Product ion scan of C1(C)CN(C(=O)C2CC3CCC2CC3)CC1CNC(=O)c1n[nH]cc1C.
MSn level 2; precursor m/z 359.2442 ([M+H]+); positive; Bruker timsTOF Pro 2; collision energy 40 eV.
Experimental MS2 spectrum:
96.0812, 4 C6H10N+ | 98.0971, 9 C6H12N+ | 109.0405, 11 C5H5N2O+ | 109.1018, 49 C8H13+ | 111.0562, 3 C5H7N2O+ | 115.1238, 7 C6H15N2+ | 122.0719, 9 C6H8N3+ | 126.0669, 4 C5H8N3O+ | 138.0668, 2 C6H8N3O+ | 176.1187, 3 C10H14N3+ | 205.1454, 12 C11H17N4+ | 223.1560, 100 C11H19N4O+
Ion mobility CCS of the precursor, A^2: 191.8
